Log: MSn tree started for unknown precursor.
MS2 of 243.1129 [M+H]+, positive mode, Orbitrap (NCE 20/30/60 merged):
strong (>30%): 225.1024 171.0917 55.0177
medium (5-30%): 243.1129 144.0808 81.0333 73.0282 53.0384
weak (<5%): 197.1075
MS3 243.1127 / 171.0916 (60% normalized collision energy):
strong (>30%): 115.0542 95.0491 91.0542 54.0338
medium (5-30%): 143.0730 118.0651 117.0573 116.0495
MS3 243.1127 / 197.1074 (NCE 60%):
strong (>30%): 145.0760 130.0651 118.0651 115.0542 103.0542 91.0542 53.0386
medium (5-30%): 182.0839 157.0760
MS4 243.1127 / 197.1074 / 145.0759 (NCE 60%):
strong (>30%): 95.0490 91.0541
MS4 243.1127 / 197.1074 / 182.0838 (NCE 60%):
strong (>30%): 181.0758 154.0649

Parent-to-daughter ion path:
C14H15N2O2+, minus C3H4O2 gives C11H11N2+
C14H15N2O2+, minus CH2O2 gives C13H13N2+, minus C4H4 gives C9H9N2+
C14H15N2O2+, minus CH2O2 gives C13H13N2+, minus CH3 gives C12H10N2+
Formula:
C14H14N2O2
Annotated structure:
O=C(O)C1CCC1n1cc(-c2ccccc2)cn1
What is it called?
2-(4-phenyl-1H-pyrazol-1-yl)cyclobutane-1-carboxylic acid
